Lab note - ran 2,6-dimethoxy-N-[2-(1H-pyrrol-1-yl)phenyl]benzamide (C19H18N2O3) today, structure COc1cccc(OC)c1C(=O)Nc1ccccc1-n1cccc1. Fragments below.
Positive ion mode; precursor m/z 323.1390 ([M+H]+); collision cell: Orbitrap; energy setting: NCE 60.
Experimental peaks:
#mass/charge	Abund
165.0545	999
150.0310	241
122.0361	122
107.0127	41
79.0541	39
135.0439	26
107.0490	26
95.0490	24
